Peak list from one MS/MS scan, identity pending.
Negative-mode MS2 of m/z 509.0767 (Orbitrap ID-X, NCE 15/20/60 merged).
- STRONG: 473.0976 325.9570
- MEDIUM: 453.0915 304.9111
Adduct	[M+Cl]-
Fragments	473.0976 C22H23BrFN4O2-; 453.0915 C22H22BrN4O2-; 325.9570 C14H5BrN3O2-
Formula	C22H24BrFN4O2
Rdbe	12
Class	Diazanaphthalenes / Benzodiazines
Smiles	COc1cc2c(Nc3ccc(Br)cc3F)ncnc2cc1OCC1CCN(C)CC1
Name	Vandetanib
